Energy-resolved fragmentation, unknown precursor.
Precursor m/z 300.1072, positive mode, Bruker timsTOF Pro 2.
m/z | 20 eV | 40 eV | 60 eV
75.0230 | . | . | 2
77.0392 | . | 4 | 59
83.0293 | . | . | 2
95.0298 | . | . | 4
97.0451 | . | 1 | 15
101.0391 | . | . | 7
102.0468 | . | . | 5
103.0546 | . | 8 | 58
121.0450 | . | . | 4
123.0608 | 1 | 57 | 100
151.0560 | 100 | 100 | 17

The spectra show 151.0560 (C9H8FO+) as the strongest signal at low energy, with 123.0608 (C8H8F+) taking its place at high energy.
Adduct	[M+H]+
Fragments	151.0560 C9H8FO+; 123.0608 C8H8F+; 103.0546 C8H7+
Formula	C14H18FNO3S
Smiles	C1CCC(CNC(=O)c2c(C)cc(F)cc2C)S1(=O)=O
